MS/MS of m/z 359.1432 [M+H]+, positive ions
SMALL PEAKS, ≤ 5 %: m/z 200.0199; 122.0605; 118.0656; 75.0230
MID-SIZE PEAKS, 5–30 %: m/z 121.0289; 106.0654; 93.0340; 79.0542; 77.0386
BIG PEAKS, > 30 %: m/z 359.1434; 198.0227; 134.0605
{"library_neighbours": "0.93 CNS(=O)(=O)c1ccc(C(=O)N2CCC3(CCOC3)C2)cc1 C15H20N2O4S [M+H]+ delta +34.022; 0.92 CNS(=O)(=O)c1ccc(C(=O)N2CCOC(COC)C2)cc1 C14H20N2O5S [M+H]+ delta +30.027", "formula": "C19H22N2O3S", "rdbe": "10", "smiles": "c1cc(C(=O)N2CC(C(C)C)c3ccccc32)ccc1S(=O)(=O)NC", "instrument": "Bruker timsTOF Pro 2", "collision_energy": "20/40/60 eV combined", "ccs": "188.7"}
